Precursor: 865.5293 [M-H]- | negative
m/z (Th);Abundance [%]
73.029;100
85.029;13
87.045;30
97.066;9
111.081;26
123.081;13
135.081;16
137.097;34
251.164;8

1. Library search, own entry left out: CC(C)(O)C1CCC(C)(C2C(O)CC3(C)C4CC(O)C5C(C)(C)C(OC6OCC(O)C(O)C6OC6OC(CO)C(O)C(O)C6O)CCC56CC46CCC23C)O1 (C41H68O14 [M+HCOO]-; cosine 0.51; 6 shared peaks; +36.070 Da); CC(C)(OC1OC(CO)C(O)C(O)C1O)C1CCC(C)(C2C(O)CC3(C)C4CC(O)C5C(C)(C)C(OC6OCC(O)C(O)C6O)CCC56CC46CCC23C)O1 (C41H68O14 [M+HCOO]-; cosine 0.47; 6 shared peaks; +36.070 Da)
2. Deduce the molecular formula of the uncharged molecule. C47H78O14
3. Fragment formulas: 137.097 C9H13O-, 87.045 C4H7O2-, 73.029 C3H5O2-
4. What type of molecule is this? Fatty Acyls / Fatty acids and conjugates
5. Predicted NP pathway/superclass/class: Polyketides > Polyethers
6. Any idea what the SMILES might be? COC1CCC(OC2CC(C3(C)CCC4(CC(O)C(C)C(C(C)C=C(C)C(=O)C(C)CC(C)C(=O)O)O4)O3)OC3(OC(C4OC(O)(CO)C(C)CC4C)CC3C)C2C)OC1C
7. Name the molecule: Dianemycin
8. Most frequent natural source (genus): Streptomyces
9. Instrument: Orbitrap ID-X
10. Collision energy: NCE 60%
